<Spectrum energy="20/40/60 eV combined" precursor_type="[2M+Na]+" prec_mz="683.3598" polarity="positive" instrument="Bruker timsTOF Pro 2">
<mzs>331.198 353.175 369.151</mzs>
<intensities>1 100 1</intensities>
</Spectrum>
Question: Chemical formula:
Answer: C18H23FN4O
Question: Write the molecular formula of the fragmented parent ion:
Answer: C36H46F2N8NaO2+
Question: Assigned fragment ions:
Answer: 353.175 C18H23FN4NaO+
